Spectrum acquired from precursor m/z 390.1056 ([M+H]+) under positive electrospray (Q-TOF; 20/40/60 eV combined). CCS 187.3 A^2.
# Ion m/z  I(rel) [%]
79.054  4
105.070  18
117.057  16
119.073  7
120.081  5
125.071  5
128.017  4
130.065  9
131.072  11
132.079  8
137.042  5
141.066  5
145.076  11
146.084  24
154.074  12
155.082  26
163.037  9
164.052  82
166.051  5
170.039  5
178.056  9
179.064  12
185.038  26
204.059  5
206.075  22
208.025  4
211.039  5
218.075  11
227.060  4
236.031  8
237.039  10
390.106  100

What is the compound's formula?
C17H19N5O2S2
Molecular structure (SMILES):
c1(C)cccc(Nc2nnc(SCc3cc(=O)n(C)c(=O)n3C)s2)c1C
